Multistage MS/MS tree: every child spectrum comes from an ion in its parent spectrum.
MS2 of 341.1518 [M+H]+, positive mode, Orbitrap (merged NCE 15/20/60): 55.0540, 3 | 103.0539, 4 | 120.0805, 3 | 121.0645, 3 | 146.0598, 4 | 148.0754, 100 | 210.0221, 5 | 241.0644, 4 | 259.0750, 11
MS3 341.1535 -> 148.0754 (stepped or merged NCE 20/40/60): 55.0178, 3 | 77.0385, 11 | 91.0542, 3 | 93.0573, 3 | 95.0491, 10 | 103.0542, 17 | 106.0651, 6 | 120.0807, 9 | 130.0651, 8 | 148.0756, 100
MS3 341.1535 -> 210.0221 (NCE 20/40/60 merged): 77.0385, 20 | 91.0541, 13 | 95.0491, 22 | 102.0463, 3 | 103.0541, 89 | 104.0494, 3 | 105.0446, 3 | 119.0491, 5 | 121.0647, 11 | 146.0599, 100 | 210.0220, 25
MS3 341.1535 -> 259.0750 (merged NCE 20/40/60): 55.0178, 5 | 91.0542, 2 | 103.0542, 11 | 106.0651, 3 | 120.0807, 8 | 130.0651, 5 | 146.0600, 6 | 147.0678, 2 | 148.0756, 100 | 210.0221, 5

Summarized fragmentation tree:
C16H25N2O4S+ -(C7H15NO3S)-> C9H10NO+
C16H25N2O4S+ -(C7H17NO)-> C9H8NO3S+
C16H25N2O4S+ -(C6H10)-> C10H15N2O4S+
- State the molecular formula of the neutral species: C16H24N2O4S
- Can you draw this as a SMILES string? CN(C1CCCCC1)S(=O)(=O)Nc1cccc(CCC(=O)O)c1
